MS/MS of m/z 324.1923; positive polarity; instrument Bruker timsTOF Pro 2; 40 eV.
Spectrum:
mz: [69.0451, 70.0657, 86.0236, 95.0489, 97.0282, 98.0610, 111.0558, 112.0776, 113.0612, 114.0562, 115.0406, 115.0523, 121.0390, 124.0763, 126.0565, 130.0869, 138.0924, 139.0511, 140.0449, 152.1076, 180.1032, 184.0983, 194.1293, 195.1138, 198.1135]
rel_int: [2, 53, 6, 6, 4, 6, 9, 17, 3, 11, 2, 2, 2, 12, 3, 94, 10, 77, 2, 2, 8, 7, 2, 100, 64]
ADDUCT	[M+H]+
NEUTRAL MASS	323.1845
PRECURSOR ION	C16H26N3O4+
FRAGMENTS	198.1135 C10H16NO3+; 195.1138 C10H15N2O2+; 139.0511 C6H7N2O2+; 130.0869 C6H12NO2+; 124.0763 C7H10NO+; 114.0562 C5H8NO2+; 112.0776 C6H10NO+; 70.0657 C4H8N+
DIAGNOSTIC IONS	70.0657 = pyrrolinium (proline/pyrrolidine immonium)
FORMULA	C16H25N3O4
RDBE	6
GROUPS	carboxylic acid; amide; pyrrolidine
SMILES	C1CCN(C(=O)CCCc2nc(C(C)(C)C)no2)C1CC(=O)O
